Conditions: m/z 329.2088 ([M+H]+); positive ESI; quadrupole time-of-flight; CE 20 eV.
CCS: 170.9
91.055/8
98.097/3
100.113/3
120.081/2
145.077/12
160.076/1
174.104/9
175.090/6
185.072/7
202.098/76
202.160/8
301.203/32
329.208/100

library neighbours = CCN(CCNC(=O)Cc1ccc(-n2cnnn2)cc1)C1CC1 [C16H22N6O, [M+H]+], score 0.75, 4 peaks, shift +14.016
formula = C17H24N6O
fragments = 202.160 C14H20N+; 145.077 C9H9N2+; 98.097 C6H12N+; 91.055 C7H7+
diagnostic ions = 91.055 = benzyl/tropylium
smiles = CC1CCN(Cc2ccc(CNC(=O)Cn3cnnn3)cc2)CC1
